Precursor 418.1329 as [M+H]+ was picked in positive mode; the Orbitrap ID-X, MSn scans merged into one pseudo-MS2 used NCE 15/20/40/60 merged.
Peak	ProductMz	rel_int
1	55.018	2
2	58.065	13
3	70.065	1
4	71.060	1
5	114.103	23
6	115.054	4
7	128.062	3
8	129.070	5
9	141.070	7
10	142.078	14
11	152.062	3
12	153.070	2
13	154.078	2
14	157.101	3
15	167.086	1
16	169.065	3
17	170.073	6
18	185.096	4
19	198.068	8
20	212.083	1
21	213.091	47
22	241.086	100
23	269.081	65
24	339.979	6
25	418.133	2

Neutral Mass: 417.1246
Candidate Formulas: C14H21ClFN9OS (-1.5 ppm), C19H17F2N5O4 (+1.8 ppm), C21H23NO6S (+2.4 ppm), C19H25F2NO3S2 (+3.0 ppm), C17H14F3N9O (-4.1 ppm); 91 CHNOPSFCl formulas within 5 ppm
Formula: C21H23NO6S
Smiles: Cc1coc2c1c(C)cc1oc(=O)c(CC(=O)NC3(C)CCS(=O)(=O)C3)c(C)c12
